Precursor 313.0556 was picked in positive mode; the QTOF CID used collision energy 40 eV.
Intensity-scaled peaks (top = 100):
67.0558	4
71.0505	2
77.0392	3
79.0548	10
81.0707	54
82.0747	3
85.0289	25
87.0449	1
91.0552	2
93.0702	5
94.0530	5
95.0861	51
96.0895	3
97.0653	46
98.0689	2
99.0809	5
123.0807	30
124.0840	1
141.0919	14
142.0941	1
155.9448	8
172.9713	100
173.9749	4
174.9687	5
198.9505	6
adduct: [M+H]+
formula: C13H17BrN2O2
smiles: O=C(CCC1CCCCO1)Nc1ccc(Br)cn1
